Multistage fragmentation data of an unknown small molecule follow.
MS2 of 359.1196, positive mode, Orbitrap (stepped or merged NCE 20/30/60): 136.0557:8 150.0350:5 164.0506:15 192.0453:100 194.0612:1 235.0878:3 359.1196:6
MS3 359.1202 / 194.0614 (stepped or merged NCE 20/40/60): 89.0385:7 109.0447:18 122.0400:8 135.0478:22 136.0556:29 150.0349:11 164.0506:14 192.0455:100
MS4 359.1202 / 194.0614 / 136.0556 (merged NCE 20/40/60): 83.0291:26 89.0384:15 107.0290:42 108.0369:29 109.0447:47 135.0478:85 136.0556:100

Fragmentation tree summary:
C19H17F2N2O3+, minus C9H8FNO gives C10H9FNO2+, minus C2H2O2 gives C8H7FN+
PRECURSOR_TYPE: [M+H]+
Which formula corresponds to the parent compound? C19H16F2N2O3
Which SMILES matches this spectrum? O=C1CCc2cc(C(=O)N3CCOc4cccc(F)c4C3)c(F)cc2N1
